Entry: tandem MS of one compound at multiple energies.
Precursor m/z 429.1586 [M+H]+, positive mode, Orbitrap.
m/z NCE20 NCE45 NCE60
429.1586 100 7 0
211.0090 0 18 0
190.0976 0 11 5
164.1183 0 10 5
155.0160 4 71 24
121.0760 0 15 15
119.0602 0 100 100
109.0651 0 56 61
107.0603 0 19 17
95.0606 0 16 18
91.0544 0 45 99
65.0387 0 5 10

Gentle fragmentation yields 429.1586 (C21H25N4O4S+) as the main ion, while stronger fragmentation makes 119.0602 (C7H7N2+) the main ion.
Fragments: 190.0976 C10H12N3O+; 164.1183 C9H14N3+; 155.0160 C7H7O2S+; 121.0760 C7H9N2+; 119.0602 C7H7N2+; 109.0651 C7H9O+; 107.0603 C6H7N2+; 95.0606 C5H7N2+
Formula: C21H24N4O4S
Name: 1-(4-METHYLBENZENESULFONYL)-5-[4-(PYRIDIN-2-YL)PIPERAZINE-1-CARBONYL]PYRROLIDIN-2-ONE
Smiles: Cc1ccc(S(=O)(=O)N2C(=O)CCC2C(=O)N2CCN(c3ccccn3)CC2)cc1
